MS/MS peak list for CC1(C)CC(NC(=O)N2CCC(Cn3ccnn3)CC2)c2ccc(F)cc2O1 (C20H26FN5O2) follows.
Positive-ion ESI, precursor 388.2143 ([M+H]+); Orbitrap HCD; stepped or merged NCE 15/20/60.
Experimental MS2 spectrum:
179.087 ... 100
210.135 ... 59
125.040 ... 18
193.108 ... 14
109.045 ... 12
141.102 ... 12
97.040 ... 11
151.055 ... 10
